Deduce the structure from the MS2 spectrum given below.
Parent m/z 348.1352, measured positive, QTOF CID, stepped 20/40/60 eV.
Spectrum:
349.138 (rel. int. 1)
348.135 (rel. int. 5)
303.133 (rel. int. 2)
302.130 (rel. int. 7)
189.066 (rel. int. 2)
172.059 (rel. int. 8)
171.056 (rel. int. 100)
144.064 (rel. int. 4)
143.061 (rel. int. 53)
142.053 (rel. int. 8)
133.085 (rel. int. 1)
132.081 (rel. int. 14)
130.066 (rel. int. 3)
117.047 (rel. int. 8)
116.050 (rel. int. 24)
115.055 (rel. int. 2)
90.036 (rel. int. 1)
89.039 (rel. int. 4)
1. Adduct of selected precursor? [M+H]+
2. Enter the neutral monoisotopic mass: 347.1270
3. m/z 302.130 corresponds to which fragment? C19H16N3O+
4. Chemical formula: C20H17N3O3
5. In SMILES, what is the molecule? O=C(O)C1Cc2ccccc2CN1C(=O)c1cccc(-n2cccn2)c1
